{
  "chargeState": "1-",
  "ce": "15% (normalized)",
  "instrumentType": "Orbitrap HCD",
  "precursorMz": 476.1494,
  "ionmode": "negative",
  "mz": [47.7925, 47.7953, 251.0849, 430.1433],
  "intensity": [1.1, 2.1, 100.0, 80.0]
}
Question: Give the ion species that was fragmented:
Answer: [M+HCOO]-
Question: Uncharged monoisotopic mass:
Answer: 431.1515
Question: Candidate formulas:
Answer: C21H25N3O5S (-0.7 ppm), C22H26FN3OS2 (+2.5 ppm), C14H30N3O8PS (+4.8 ppm), C19H24F3N3O3S (+5.0 ppm); 93 CHNOPSFCl formulas within 5 ppm
Question: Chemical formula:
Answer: C21H25N3O5S
Question: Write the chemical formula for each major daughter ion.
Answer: 430.1433 C21H24N3O5S-; 251.0849 C12H15N2O2S-
Question: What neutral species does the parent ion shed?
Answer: CH2O2 (formic acid from the adduct) to 430.1433
Question: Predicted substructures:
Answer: methoxy, sulfonamide, urea, benzene ring, piperidine, pyrrolidine
Question: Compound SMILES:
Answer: COc1cc(NC(=O)N2CC3CC2CC3NS(=O)(=O)c2ccccc2)cc(OC)c1
